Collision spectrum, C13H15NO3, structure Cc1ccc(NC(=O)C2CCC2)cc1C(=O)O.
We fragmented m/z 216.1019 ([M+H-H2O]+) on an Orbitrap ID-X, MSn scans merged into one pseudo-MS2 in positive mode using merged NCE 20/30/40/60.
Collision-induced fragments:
mz,intensity
55.054,63
77.038,19
79.054,34
95.049,18
106.065,22
107.049,7
117.057,20
132.081,11
160.076,90
188.071,9
188.107,20
216.102,100
